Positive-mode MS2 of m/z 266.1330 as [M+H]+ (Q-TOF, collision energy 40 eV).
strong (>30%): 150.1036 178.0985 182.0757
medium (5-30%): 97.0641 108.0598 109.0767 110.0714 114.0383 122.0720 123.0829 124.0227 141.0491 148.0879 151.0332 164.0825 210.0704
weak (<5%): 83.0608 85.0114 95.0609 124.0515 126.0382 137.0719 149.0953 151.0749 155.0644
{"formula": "C13H19N3OS", "smiles": "C=C(C)CSC1CCCN(c2cnn(C)c2)C1=O"}
